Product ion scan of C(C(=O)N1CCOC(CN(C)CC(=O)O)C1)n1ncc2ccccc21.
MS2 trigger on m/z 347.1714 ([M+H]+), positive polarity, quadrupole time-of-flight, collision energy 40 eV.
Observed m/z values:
[202.0979,3]
[189.1226,4]
[146.0820,3]
[131.0608,100]
[128.0710,30]
[104.0498,3]
[103.0550,6]
[102.0551,12]
[100.0760,6]
[84.0804,2]
[77.0387,2]
[74.0601,6]
Collision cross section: 173.8
